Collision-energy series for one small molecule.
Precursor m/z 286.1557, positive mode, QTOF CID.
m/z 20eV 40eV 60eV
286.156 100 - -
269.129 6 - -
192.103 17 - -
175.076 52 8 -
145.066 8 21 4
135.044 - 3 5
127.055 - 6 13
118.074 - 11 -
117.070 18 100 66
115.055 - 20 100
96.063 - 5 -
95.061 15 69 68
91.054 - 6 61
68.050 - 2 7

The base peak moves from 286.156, C16H20N3O2+, at the lowest energy to 115.055, C9H7+, at the highest.
Which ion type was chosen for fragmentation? [M+H]+. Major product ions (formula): 192.103 C11H14NO2+, 175.076 C11H11O2+, 145.066 C10H9O+, 127.055 C10H7+, 117.070 C9H9+, 115.055 C9H7+, 95.061 C5H7N2+, 91.054 C7H7+. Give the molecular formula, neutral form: C16H19N3O2. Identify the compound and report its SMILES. Cc1c[nH]nc1CN1CCCC1c1ccc2c(c1)OCO2.
